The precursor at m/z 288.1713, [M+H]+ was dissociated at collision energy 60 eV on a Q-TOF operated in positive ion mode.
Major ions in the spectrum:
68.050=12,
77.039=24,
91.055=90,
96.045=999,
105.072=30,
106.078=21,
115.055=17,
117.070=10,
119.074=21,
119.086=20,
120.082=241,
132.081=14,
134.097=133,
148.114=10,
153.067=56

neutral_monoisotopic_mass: 287.1634
Molecular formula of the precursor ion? C16H22N3O2+
Which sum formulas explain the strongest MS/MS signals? 134.097 C9H12N+; 120.082 C8H10N+; 91.055 C7H7+
What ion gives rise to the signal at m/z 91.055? C7H7+
For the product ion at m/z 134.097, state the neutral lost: C7H10N2O2
Substructure-indicative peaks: 77.039 = phenyl
Identify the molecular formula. C16H21N3O2
DBE: 8
Contained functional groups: aniline nitrogen, benzene ring, pyrimidine
Enter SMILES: c1cc(N(C)Cc2cn(C)c(=O)n(C)c2=O)c(C)cc1C
